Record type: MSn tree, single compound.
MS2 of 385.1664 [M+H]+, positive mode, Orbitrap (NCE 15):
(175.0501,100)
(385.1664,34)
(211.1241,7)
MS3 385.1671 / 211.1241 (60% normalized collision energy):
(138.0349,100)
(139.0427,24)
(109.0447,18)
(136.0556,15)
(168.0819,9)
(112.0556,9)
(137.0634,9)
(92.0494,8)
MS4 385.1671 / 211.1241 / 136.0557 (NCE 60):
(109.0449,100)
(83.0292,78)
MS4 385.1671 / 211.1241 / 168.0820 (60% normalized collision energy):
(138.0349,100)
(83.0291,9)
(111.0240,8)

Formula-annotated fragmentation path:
C20H22FN4O3+, minus C9H6N2O2 gives C11H16FN2O+, minus C3H9NO gives C8H7FN+
C20H22FN4O3+, minus C9H6N2O2 gives C11H16FN2O+, minus C2H5N gives C9H11FNO+
FORMULA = C20H21FN4O3
NAME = 6-[4-(4-fluoro-2-methoxyphenyl)piperazine-1-carbonyl]-1-methyl-2,3-dihydro-1H-1,3-benzodiazol-2-one
SMILES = COc1cc(F)ccc1N1CCN(C(=O)c2ccc3[nH]c(=O)n(C)c3c2)CC1
